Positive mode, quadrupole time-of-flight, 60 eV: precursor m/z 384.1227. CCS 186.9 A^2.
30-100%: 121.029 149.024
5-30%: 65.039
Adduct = [M+H]+
Precursor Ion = C16H22N3O6S+
Formula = C16H21N3O6S
Groups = amide, sulfonamide, benzene ring, piperazine, morpholine
Smiles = O=C(c1ccc2c(c1)OCO2)N1CCN(S(=O)(=O)N2CCOCC2)CC1
